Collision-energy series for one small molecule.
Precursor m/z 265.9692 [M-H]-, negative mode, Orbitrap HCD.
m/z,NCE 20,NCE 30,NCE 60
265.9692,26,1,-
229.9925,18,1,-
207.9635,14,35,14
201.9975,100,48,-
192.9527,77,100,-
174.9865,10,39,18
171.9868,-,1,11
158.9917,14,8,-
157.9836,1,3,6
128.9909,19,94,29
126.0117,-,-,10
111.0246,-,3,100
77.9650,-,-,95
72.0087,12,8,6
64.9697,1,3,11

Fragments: 229.9925 C8H5FNO4S-, 207.9635 C6H4ClFNO2S-, 201.9975 C7H5FNO3S-, 192.9527 C6H3ClFO2S-, 171.9868 C6H3FNO2S-, 158.9917 C6H4FO2S-, 128.9909 C6H3ClF-, 77.9650 NO2S-
Formula: C8H7ClFNO4S
Smiles: OC(=O)CNS(=O)(=O)c1ccc(F)cc1Cl
